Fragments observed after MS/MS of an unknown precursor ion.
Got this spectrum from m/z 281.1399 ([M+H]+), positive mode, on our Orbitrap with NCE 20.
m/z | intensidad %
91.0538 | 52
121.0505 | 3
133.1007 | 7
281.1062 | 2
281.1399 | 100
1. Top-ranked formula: C16H16N4O
2. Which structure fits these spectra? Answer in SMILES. CCC(Cc1ccccc1)c1nc(-c2ncccn2)no1
